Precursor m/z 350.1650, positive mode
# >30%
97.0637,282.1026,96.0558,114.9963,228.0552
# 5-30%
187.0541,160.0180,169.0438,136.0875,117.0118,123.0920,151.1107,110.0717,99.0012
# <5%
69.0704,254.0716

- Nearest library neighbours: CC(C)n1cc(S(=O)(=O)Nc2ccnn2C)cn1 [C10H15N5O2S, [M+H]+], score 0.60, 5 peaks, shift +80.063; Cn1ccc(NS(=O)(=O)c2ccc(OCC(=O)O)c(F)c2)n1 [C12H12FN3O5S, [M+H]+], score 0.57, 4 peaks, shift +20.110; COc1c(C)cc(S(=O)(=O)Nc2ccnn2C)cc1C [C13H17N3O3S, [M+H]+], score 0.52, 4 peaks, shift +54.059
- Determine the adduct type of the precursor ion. [M+H]+
- What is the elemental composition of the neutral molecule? C16H23N5O2S
- Which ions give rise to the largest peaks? 282.1026 C11H16N5O2S+; 228.0552 C7H10N5O2S+; 169.0438 C7H9N2OS+; 136.0875 C7H10N3+; 123.0920 C7H11N2+; 117.0118 C3H5N2OS+; 114.9963 C3H3N2OS+; 96.0558 C4H6N3+
- SMILES: Cc1c(NS(=O)(=O)c2ccnn2C2CCC2)cnn1C1CCCC1
- MS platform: Bruker timsTOF Pro 2
- Energy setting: 40 eV
- Collision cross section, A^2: 183.5
